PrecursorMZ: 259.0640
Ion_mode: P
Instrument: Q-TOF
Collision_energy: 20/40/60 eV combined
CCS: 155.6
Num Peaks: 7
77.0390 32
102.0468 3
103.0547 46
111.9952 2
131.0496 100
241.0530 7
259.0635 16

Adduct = [M+H]+
Neutral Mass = 258.0560
Fragments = 131.0496 C9H7O+, 103.0547 C8H7+, 77.0390 C6H5+
Formula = C14H11ClN2O
Name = N-(3-chloropyridin-2-yl)-4-ethenylbenzamide
Smiles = C(=O)(Nc1ncccc1Cl)c1ccc(C=C)cc1
